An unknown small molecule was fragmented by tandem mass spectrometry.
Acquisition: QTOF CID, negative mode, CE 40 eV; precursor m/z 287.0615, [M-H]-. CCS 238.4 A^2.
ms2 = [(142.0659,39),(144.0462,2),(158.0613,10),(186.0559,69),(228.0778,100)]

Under [M-H]-, neutral M equals 287.0615 + 1.0073 = 288.0688 Da.
Candidates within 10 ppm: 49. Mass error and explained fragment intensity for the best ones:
C10H13FN4O3S -1.6 ppm, 100%
C13H12N4O2S +2.4 ppm, 100%
C11H17N2O3PS -3.4 ppm, 100%
C11H14FN2O4P +4.4 ppm, 100%
C7H14F2N4O4S -5.6 ppm, 100%
Tied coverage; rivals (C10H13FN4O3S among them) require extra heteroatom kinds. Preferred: C13H12N4O2S, +2.4 ppm, RDBE 10.
Identify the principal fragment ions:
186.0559 C11H8NO2-, loss of C2H3N3S
158.0613 C10H8NO-, loss of C3H3N3OS
142.0659 C10H8N-, loss of C3H3N3O2S
Cleavage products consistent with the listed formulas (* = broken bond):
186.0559 *C(=O)CN1CCc2ccccc2C1=O
158.0613 *CN1CCc2ccccc2C1=O
Our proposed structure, n1csc(NC(=O)CN2CCc3ccccc3C2=O)n1, matches the formula C13H12N4O2S.
